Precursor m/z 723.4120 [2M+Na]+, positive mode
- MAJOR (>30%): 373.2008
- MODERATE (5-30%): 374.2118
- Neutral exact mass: 350.2118
- What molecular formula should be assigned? C18H27FN4O2
- What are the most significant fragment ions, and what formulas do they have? 373.2008 C18H27FN4NaO2+
- MS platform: Bruker timsTOF Pro 2
- Collision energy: 20 eV
- Collision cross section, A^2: 254.8
